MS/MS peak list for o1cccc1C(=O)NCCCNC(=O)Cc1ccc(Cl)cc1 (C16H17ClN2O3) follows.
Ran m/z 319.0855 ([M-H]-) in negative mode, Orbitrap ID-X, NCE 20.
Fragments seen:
**big peaks (> 30 %)** 41.9980 [CNO-] 125.0156 [C7H6Cl-] 150.9948 [C8H4ClO-] 167.0817 [C8H11N2O2-] 193.0608 [C9H9N2O3-] 319.0842 [C16H16ClN2O3-]
**mid-size peaks (5–30 %)** 251.0574 [C12H12ClN2O2-]
